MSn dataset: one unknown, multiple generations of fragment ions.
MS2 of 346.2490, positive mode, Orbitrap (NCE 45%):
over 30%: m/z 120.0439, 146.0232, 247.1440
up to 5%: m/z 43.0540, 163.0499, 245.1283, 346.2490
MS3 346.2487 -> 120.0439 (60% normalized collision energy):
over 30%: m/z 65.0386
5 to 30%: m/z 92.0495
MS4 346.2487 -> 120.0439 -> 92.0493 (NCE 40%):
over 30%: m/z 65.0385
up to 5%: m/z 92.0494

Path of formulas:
C20H32N3O2+ -(C13H26N2O)-> C7H6NO+ -(CO)-> C6H6N+
Which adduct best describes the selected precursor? [M+H]+. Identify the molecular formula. C20H31N3O2. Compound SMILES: CCCN(CCC)C(=O)c1ccc(NC(=O)NC2CCCCC2)cc1. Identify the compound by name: 4-{[(cyclohexylamino)carbonyl]amino}-N,N-dipropylbenzamide.
